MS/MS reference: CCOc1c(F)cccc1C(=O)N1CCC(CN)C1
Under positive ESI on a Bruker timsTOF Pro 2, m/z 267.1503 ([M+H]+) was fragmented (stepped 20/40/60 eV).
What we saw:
+++ (above 30% of base peak): 139.020 [C7H4FO2+], 139.056 [C8H8FO+], 167.052 [C9H8FO2+], 267.151 [C14H20FN2O2+]
++ (5-30%): 83.030 [C5H4F+], 91.055, 111.025 [C6H4FO+], 149.041 [C9H6FO+]
+ (below 5%): 109.046 [C7H6F+], 111.061 [C7H8F+]
Collision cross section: 157.6
